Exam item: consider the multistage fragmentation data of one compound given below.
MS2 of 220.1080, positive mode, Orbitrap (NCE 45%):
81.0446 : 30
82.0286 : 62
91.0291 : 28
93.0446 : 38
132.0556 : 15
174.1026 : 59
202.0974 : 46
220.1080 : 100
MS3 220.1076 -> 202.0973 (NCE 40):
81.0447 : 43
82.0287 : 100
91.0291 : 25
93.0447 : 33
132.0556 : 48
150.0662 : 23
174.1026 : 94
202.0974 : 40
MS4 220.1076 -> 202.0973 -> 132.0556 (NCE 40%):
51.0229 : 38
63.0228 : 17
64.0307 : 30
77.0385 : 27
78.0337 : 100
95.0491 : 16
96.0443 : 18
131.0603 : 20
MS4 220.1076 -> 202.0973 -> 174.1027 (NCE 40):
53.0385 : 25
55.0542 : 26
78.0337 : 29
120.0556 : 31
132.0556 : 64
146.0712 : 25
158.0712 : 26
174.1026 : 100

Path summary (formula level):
C11H14N3O2+ -(H2O)-> C11H12N3O+ -(C4H6O)-> C7H6N3+
C11H14N3O2+ -(H2O)-> C11H12N3O+ -(CO)-> C10H12N3+
ADDUCT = [M+H]+
FORMULA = C11H13N3O2
SMILES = CC(C)Cc1nnc2c(C(=O)O)cccn12
